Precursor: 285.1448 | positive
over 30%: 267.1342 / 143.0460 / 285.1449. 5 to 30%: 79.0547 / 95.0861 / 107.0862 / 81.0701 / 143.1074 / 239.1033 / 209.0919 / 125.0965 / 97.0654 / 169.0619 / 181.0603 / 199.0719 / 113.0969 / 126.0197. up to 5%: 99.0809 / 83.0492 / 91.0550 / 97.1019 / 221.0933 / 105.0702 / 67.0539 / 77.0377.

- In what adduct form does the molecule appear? [M+H]+
- Chemical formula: C13H20N2O5
- What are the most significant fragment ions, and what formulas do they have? 267.1342 C13H19N2O4+; 143.0460 C5H7N2O3+; 79.0547 C6H7+
- Which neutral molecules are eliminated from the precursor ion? H2O (water) to 267.1342
- Annotated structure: o1nc(OC)cc1C(=O)NC(CCO)C1CCOCC1
- Instrument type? Bruker timsTOF Pro 2
- Energy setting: 20 eV
- CCS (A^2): 165.2
